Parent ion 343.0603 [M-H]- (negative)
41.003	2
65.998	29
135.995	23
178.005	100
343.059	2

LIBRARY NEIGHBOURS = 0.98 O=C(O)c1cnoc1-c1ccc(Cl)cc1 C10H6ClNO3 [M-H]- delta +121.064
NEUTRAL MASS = 344.0676
FORMULA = C16H13ClN4O3
SMILES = Cn1nc(C(=O)NCc2cc(-c3ccc(Cl)cc3)on2)ccc1=O
INSTRUMENT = Orbitrap ID-X
COLLISION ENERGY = merged NCE 15/20/60
